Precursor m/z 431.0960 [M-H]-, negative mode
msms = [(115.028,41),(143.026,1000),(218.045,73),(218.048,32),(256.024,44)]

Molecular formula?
C20H21ClN4O3S
Precursor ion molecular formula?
C20H20ClN4O3S-
For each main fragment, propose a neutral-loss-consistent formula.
143.026 C8H3N2O-
Annotation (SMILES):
CCN1CCN(S(=O)(=O)c2ccc(Cl)c(C(=O)Nc3cccc(C#N)c3)c2)CC1
Instrument:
Bruker timsTOF Pro 2
Energy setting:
60 eV
Collision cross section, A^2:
201.6
